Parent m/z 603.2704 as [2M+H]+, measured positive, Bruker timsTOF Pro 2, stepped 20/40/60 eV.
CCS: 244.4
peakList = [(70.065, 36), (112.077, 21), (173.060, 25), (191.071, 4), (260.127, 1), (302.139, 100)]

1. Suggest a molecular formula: C17H19NO4
2. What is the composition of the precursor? C34H39N2O8+
3. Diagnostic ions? 70.065 = pyrrolinium (proline/pyrrolidine immonium)
4. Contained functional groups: ester, amide, benzene ring, pyrrolidine, furan
5. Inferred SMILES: CC(=O)N1CCC(OC(=O)c2cc3cc(C)c(C)cc3o2)C1
6. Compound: 1-acetylpyrrolidin-3-yl 5,6-dimethyl-1-benzofuran-2-carboxylate
